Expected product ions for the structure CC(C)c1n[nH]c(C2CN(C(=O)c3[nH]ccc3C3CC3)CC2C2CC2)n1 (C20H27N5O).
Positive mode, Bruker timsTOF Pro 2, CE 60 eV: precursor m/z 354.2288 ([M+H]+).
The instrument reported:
106.0656 27 (C7H8N+)
112.0873 37 (C5H10N3+)
125.0949 18
138.1032 41 (C7H12N3+)
150.1033 74 (C8H12N3+)
162.1031 24 (C9H12N3+)
176.1188 20 (C10H14N3+)
192.1505 100 (C11H18N3+)
Collision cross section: 189.0
